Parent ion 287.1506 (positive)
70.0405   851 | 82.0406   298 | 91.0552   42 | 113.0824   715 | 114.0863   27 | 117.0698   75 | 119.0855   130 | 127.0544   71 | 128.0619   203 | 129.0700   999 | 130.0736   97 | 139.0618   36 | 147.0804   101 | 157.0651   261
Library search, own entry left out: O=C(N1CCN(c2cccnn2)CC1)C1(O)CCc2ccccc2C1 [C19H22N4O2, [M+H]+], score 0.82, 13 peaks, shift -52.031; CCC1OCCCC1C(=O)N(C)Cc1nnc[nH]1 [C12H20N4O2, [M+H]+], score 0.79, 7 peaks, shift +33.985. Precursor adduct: [M+H]+. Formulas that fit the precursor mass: C15H18N4O2 (+1.2 ppm), C9H24Cl2N6 (-2.2 ppm), C10H24FN2O4P (-8.6 ppm); 24 CHNOPSFCl formulas within 10 ppm. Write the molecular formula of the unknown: C15H18N4O2. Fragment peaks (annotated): 157.0651 C11H9O+, 147.0804 C10H11O+, 129.0700 C10H9+, 128.0619 C10H8+, 119.0855 C9H11+, 113.0824 C4H9N4+, 82.0406 C3H4N3+, 70.0405 C2H4N3+. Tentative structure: CN(Cc1nnc[nH]1)C(=O)C1(O)CCc2ccccc2C1. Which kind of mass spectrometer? Bruker timsTOF Pro 2. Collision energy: 40 eV. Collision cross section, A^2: 163.7.
